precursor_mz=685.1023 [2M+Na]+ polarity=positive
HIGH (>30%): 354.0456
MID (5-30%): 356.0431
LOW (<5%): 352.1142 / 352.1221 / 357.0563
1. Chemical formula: C14H13N5OS2
2. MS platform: Bruker timsTOF Pro 2
3. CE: 20/40/60 eV combined
4. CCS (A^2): 245.3
